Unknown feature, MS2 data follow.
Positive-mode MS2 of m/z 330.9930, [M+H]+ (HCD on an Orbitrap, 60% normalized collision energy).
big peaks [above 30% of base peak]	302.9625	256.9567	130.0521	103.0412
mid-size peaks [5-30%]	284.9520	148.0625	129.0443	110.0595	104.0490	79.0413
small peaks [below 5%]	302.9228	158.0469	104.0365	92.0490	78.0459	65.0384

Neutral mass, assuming [M+H]+: 330.9930 - 1.0073 = 329.9857 Da.
Elemental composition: C11H11IN2O2, -2.4 ppm, RDBE 7.
The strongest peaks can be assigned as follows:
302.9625 C9H8IN2O2+, loss of ethylene (C2H4)
284.9520 C9H6IN2O+, loss of ethanol (C2H6O)
256.9567 C8H6IN2+, loss of C3H6O2
148.0625 C8H8N2O+, loss of C3H4IO
130.0521 C8H6N2+, loss of C3H6IO2
129.0443 C8H5N2+, loss of C3H7IO2
Hence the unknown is CCOC(=O)c1nc2ccc(C)cn2c1I, corresponding to C11H11IN2O2.
